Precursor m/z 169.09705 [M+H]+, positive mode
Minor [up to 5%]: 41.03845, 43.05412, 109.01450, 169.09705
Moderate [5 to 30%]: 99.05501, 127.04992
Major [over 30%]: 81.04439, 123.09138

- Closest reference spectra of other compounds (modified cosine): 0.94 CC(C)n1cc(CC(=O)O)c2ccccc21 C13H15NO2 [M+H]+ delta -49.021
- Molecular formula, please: C8H12N2O2
- Structure, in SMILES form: CC(C)n1ccc(CC(=O)O)n1
- MS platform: Orbitrap ID-X
- Collision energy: NCE 30
